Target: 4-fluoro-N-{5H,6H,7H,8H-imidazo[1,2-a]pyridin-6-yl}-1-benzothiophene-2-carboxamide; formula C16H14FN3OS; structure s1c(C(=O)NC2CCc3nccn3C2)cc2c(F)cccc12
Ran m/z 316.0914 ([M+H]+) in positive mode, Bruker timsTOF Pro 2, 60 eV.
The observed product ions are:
High: 178.9970 [C9H4FOS+] 151.0019 [C8H4FS+] 107.0298. Mid: 121.0767 119.0612 106.0533 95.0610 82.0529 [C4H6N2+] 81.0454. Low: 78.0345.
CCS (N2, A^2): 175.4
